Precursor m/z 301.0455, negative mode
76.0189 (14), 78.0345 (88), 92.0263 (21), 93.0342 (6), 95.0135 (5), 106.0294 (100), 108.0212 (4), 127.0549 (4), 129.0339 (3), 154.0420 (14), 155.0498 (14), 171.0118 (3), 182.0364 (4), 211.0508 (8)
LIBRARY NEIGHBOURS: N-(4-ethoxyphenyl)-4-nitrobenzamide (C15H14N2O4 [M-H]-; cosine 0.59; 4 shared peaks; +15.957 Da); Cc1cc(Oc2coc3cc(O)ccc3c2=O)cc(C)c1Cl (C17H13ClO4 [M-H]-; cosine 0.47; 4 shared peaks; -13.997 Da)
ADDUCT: [M-H]-
NEUTRAL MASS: 302.0539
CANDIDATE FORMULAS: C14H13ClF2O3 (+2.1 ppm), C7H15FN4O4S2 (+3.0 ppm), C8H15ClN2O8 (+3.6 ppm), C10H12ClFN6S (+3.7 ppm), C14H10N2O6 (-3.7 ppm); 29 CHNOPSFCl formulas within 5 ppm
FORMULA: C14H10N2O6
GROUPS: carboxylic acid; phenol; benzene ring
SMILES: O=C(O)c1cc(N=Nc2ccc(O)c(C(=O)O)c2)ccc1O
NAME: Olsalazine
INSTRUMENT: Orbitrap ID-X
COLLISION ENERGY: 60% (normalized)
